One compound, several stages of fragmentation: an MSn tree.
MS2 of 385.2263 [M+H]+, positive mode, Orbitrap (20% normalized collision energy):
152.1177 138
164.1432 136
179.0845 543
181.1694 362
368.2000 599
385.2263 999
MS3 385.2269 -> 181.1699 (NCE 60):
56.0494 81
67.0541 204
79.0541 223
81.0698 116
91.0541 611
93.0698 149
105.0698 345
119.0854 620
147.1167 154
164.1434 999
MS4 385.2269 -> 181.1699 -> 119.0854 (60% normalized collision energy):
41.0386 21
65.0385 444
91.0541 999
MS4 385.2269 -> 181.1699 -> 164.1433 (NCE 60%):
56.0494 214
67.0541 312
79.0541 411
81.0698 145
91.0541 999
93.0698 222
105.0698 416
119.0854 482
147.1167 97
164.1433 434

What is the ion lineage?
C18H33N4O3S+ -(C7H12N2O3S)-> C11H21N2+ -(C2H10N2)-> C9H11+
C18H33N4O3S+ -(C7H12N2O3S)-> C11H21N2+ -(H3N)-> C11H18N+
Question: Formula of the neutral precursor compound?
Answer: C18H32N4O3S
Question: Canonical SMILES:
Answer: CS(=O)(=O)N1CCCC1CNC(=O)NCC1(N)C2CC3CC(C2)CC1C3
